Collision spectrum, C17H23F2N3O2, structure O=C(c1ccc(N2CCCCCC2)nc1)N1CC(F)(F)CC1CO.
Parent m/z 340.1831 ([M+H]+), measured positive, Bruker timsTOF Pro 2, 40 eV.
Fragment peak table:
121.0403,11%
151.0505,4%
176.1341,2%
177.1389,2%
203.1187,62%
205.1343,2%
221.1300,10%
258.1060,3%
270.1058,19%
320.1766,3%
338.1686,13%
340.1835,100%
